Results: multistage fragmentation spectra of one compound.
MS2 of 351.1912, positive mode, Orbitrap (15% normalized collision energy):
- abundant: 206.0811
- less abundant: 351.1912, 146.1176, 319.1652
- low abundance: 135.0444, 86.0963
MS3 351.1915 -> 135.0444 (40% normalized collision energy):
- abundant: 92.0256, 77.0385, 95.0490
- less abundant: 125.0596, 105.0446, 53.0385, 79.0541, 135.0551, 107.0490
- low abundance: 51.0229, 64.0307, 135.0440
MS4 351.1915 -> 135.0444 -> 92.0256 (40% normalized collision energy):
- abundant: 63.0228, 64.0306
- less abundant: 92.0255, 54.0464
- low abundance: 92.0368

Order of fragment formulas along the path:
C18H27N2O5+ -(C10H20N2O3)-> C8H7O2+ -(C2H3O)-> C6H4O+
ADDUCT: [M+H]+
FORMULA: C18H26N2O5
SMILES: COC(=O)C(CC(C)C)NC(=O)CCNC(=O)c1cccc(OC)c1
